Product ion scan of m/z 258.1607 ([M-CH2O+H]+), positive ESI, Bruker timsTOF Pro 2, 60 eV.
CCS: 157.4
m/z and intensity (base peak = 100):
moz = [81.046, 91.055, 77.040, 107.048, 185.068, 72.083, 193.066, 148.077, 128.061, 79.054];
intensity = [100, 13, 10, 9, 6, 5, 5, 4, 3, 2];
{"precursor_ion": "C15H20N3O+", "formula": "C16H21N3O2", "groups": "methoxy; secondary amine; benzene ring; imidazole", "smiles": "COc1ccc2c(c1)OCCCC2NCc1cncn1C"}
